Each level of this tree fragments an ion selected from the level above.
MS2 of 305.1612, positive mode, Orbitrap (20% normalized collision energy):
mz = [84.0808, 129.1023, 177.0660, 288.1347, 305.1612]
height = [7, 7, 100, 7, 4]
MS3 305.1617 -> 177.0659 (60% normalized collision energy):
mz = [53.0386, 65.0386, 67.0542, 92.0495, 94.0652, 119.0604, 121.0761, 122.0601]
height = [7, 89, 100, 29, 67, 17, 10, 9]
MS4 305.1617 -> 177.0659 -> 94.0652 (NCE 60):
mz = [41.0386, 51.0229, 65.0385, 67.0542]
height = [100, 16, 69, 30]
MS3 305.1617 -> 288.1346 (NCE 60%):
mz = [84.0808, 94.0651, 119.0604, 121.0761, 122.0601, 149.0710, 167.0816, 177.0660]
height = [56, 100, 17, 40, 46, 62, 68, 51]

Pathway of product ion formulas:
C15H21N4O3+ -(C6H12N2O)-> C9H9N2O2+ -(C3HNO2)-> C6H8N+
C15H21N4O3+ -(H3N)-> C15H18N3O3+
Q: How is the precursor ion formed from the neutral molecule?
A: [M+H]+
Q: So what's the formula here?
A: C15H20N4O3
Q: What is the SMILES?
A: NC(=O)C1CCCCN1C(=O)Cn1cnc2c(c1=O)CCC2
